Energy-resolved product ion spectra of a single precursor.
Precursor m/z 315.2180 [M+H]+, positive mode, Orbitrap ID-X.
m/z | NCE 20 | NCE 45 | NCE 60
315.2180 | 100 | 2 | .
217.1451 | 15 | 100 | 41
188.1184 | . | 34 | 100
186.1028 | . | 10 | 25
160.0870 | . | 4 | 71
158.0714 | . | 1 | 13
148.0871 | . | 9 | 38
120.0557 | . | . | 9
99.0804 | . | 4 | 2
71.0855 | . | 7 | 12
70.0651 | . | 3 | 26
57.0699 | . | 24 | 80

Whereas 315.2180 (C18H27N4O+) is the most intense fragment under gentle conditions, 188.1184 (C11H14N3+) prevails under harsh ones.
Q: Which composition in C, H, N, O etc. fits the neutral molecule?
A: C18H26N4O
Q: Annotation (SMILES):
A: C(=O)(CC(C)(C)C)N1CCC(c2nc3cccnc3n2CC)C1
Q: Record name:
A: 1-(3-{3-ETHYL-3H-IMIDAZO[4,5-B]PYRIDIN-2-YL}PYRROLIDIN-1-YL)-3,3-DIMETHYLBUTAN-1-ONE
